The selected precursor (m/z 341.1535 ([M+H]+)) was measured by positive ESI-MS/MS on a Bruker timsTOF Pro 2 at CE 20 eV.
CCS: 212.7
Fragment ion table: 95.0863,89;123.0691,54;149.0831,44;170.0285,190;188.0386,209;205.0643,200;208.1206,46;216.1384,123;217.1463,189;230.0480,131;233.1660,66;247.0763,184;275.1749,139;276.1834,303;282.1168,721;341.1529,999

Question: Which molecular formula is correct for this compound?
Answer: C16H24N2O4S
Question: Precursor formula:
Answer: C16H25N2O4S+
Question: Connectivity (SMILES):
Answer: CC(=O)N1CC2(C1)C(C(=O)NC1CC3(CCC3)C1)CCS2(=O)=O
